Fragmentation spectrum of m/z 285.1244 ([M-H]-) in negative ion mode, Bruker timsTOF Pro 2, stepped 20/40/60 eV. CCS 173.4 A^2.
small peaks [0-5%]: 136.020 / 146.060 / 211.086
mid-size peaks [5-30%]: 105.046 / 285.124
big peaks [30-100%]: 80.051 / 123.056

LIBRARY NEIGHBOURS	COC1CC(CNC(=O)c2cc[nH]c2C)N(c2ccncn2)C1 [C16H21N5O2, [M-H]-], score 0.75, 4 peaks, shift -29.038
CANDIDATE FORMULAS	C16H18N2O3 (-0.2 ppm), C8H22N4O5S (+2.0 ppm), C9H15FN8O2 (+5.2 ppm), C14H15FN6 (-8.9 ppm), C12H14N8O (+9.2 ppm); 31 CHNOPSFCl formulas within 10 ppm
FORMULA	C16H18N2O3
PRECURSOR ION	C16H17N2O3-
FRAGMENTS	123.056 C6H7N2O-; 105.046 C6H5N2-; 80.051 C5H6N-
SMILES	O=C(NC(CC(=O)OC)c1ccccc1)c1c[nH]cc1C
